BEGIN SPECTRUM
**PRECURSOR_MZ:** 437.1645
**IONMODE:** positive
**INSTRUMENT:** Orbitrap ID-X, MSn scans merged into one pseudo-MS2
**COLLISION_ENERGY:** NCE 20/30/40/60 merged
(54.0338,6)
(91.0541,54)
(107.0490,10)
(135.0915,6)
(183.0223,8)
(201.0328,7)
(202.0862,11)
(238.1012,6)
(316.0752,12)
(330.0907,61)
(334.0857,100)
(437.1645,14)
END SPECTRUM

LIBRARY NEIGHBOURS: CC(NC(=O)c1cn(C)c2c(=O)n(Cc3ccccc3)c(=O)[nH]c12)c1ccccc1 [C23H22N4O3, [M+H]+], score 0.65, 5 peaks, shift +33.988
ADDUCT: [M+H]+
NEUTRAL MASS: 436.1569
FORMULA: C23H24N4O3S
FRAGMENTS: 330.0907 C16H16N3O3S+; 316.0752 C15H14N3O3S+; 183.0223 C7H7N2O2S+; 91.0541 C7H7+; 54.0338 C3H4N+
DIAGNOSTIC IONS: 91.0541 = benzyl/tropylium
GROUPS: amide; thioether; benzene ring; pyrimidine
SMILES: Cc1ccc(NC(=O)c2cnc(SCC(=O)NCc3ccccc3)n(C)c2=O)cc1C
